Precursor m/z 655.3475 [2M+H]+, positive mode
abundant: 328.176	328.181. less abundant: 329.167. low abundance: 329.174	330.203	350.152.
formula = C17H21N5O2
fragments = 328.176 C17H22N5O2+
instrument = Bruker timsTOF Pro 2
collision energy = 20 eV
